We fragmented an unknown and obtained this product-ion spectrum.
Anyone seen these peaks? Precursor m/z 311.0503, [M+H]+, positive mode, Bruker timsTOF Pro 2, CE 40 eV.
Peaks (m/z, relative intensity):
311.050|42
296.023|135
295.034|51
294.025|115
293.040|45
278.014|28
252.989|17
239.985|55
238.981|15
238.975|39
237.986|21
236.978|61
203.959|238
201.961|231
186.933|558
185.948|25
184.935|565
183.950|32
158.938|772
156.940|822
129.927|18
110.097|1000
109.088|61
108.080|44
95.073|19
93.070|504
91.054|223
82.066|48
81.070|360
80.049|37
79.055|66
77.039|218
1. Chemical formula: C12H15BrN4O
2. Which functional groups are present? amide, primary amine, pyrrolidine, pyrimidine, aryl bromide
3. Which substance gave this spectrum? 2-(5-bromopyrimidine-2-carbonyl)-octahydrocyclopenta[c]pyrrol-3a-amine
4. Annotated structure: NC12CCCC1CN(C(=O)c1ncc(Br)cn1)C2
